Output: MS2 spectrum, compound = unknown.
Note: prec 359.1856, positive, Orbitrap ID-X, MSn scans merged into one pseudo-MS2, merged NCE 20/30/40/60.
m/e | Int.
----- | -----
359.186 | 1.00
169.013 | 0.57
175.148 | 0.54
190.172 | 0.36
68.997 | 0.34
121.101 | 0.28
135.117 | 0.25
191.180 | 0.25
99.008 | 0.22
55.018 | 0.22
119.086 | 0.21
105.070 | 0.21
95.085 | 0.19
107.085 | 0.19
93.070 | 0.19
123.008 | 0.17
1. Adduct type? [M+H-H2O]+
2. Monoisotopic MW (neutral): 376.1886
3. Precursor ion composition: C21H27O5+
4. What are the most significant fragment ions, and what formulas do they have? 190.172 C14H22+, 175.148 C13H19+, 169.013 C7H5O5+
5. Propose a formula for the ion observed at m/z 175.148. C13H19+
6. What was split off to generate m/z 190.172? C7H5O5
7. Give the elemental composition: C21H28O6
8. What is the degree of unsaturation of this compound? 8
9. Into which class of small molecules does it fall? Organoheterocyclic compounds > Naphthopyrans
10. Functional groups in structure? carboxylic acid, alcohol
11. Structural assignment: CC12CCC3C(C)(C)C(O)CCC3(C)C1Cc1c(oc(C(=O)O)cc1=O)O2
